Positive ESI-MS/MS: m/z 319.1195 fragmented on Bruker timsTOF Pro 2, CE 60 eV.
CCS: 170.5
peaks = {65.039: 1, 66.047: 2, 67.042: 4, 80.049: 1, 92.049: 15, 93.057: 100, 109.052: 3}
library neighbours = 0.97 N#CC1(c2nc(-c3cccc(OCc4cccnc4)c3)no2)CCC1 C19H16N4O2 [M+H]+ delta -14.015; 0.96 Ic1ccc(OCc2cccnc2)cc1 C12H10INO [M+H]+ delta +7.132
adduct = [M+H]+
candidate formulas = C18H14N4O2 (+1.7 ppm), C8H20F2N6OS2 (+4.5 ppm), C14H20ClFN2O3 (-7.6 ppm), C9H17F3N4O5 (-9.1 ppm); 60 CHNOPSFCl formulas within 10 ppm
formula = C18H14N4O2
precursor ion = C18H15N4O2+
smiles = N#Cc1c[nH]c(C(=O)Nc2cccc(OCc3ccncc3)c2)c1
